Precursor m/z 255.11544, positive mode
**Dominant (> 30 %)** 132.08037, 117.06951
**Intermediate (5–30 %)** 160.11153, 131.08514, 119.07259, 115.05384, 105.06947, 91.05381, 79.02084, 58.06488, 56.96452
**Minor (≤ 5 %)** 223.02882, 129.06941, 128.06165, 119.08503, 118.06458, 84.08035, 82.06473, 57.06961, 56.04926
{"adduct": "[M+H]+", "formula": "C12H18N2O2S", "fragments": "132.08037 C9H10N+; 117.06951 C9H9+; 91.05381 C7H7+", "instrument": "Orbitrap ID-X", "collision_energy": "60% (normalized)"}
